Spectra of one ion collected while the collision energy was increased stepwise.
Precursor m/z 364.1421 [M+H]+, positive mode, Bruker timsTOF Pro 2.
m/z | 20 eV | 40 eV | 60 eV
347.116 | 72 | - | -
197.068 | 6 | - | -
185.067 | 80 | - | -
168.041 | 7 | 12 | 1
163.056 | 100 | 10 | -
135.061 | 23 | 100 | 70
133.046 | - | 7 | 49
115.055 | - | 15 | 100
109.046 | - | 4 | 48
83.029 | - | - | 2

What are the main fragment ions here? 347.116 C16H16FN4O4+, 185.067 C6H9N4O3+, 163.056 C10H8FO+, 135.061 C9H8F+, 133.046 C9H6F+, 109.046 C7H6F+. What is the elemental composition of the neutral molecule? C16H18FN5O4. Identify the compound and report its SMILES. CCc1[nH]nc(C(=O)NCC(Cc2ccc(F)cc2)C(N)=O)c1[N+](=O)[O-].
